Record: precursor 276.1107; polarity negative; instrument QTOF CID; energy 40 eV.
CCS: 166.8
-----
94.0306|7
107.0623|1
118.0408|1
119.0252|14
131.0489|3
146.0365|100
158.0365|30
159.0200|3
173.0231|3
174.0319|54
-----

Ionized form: [M-H]-
Mass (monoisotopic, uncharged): 277.1175
Possible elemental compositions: C12H15N5O3 (+1.8 ppm), C9H16FN5O4 (-2.4 ppm), C11H19NO7 (+6.6 ppm); 15 CHNOPSFCl formulas within 10 ppm
Give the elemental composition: C12H15N5O3
Label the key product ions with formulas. 173.0231 C10H5O3-, 158.0365 C8H4N3O-, 146.0365 C7H4N3O-
What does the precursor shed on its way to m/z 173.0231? C2H9N5
Ring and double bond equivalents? 8
Can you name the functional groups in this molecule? amide, methoxy, benzene ring
Structure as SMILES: CCOCC(=O)Nc1ccc(OC)c(-n2cnnn2)c1
